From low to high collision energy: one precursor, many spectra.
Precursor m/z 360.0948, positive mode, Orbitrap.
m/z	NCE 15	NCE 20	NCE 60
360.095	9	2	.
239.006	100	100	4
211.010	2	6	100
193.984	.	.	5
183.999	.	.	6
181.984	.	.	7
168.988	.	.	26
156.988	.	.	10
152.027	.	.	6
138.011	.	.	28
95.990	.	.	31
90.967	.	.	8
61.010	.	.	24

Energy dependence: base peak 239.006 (C8H7N4OS2+) at low CE -> 211.010 (C7H7N4S2+) at high CE.
Question: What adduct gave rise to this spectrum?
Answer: [M+H]+
Question: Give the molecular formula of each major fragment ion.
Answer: 239.006 C8H7N4OS2+; 211.010 C7H7N4S2+; 168.988 C6H5N2S2+; 156.988 C5H5N2S2+; 138.011 C5H4N3S+
Question: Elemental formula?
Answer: C16H17N5OS2
Question: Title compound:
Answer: 2-{[2-amino-5-cyano-6-(methylsulfanyl)-4-pyrimidinyl]sulfanyl}-N-(2,6-dimethylphenyl)acetamide
Question: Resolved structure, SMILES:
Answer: CSc1nc(N)nc(SCC(=O)Nc2c(C)cccc2C)c1C#N
